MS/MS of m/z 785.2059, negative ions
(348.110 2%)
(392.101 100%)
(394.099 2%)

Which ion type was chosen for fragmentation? [2M-H]-
Which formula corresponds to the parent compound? C19H23NO4S2
Deduce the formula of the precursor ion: C38H45N2O8S4-
Main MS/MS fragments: 392.101 C19H22NO4S2-
Can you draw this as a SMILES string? C(CC(=O)O)(c1ccccc1)C1CCN(S(=O)(=O)c2sccc2C)CC1
Which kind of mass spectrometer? Bruker timsTOF Pro 2
Energy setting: 40 eV
CCS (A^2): 262.8
